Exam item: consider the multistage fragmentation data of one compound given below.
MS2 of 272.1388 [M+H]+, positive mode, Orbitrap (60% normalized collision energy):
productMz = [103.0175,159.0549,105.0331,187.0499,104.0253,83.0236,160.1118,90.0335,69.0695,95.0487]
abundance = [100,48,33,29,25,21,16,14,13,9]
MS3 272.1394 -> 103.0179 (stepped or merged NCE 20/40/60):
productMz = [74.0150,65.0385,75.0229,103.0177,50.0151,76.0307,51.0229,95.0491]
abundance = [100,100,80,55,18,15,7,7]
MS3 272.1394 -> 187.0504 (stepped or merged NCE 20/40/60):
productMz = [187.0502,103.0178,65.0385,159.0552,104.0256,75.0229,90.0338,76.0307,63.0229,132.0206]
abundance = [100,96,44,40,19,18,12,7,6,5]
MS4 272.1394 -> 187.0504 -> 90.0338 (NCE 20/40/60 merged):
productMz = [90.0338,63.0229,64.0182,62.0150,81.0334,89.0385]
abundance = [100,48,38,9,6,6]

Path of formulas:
C15H18N3O2+ -(C8H15N3O)-> C7H3O+
C15H18N3O2+ -(C5H11N)-> C10H7N2O2+ -(C4H3NO2)-> C6H4N+
Question: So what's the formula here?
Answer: C15H17N3O2
Question: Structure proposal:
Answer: Cc1noc(-c2ccc(C(=O)N3CCCCC3)cc2)n1
